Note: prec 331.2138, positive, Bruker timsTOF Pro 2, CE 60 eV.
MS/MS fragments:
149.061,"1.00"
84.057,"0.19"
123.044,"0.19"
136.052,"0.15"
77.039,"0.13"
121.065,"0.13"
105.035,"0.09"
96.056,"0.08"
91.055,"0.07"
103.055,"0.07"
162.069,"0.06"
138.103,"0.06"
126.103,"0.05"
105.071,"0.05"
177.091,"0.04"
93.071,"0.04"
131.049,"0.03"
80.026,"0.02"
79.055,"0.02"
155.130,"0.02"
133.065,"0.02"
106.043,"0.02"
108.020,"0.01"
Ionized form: [M+H]+
Formula, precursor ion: C18H27N4O2+
Precursor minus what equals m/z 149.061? C9H18N4
Give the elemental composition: C18H26N4O2
From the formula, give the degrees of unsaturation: 8
Substructures: secondary amine, benzene ring
Top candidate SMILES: CCCn1c(C)nnc1CNC(CC)c1ccc2c(c1)OCCO2
